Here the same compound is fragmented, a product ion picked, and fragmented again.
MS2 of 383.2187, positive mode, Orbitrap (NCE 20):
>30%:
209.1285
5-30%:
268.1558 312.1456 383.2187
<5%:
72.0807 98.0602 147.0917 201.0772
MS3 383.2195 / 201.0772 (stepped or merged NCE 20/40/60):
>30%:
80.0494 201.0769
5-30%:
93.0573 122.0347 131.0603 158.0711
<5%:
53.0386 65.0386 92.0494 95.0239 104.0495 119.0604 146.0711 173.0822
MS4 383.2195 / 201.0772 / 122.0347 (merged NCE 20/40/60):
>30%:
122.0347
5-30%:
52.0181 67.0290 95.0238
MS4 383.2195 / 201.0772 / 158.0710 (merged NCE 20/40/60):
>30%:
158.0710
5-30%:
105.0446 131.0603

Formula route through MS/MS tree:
C20H27N6O2+, minus C10H18N2O gives C10H9N4O+, minus C5H5N gives C5H4N3O+
C20H27N6O2+, minus C10H18N2O gives C10H9N4O+, minus CHNO gives C9H8N3+
{"adduct": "[M+H]+", "formula": "C20H26N6O2", "smiles": "O=C(Nc1cnn(Cc2ccncc2)c1)C1CCCN(C(=O)N2CCCC2)C1"}
